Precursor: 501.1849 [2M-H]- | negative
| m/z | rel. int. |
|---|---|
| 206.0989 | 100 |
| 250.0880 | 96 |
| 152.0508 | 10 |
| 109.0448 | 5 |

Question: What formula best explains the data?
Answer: C13H14FNO3
Question: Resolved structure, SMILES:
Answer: Cc1ccc(C(=O)N2CCC(C(=O)O)C2)cc1F
Question: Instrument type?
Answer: Bruker timsTOF Pro 2
Question: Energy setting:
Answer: 40 eV
Question: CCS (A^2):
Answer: 218.0
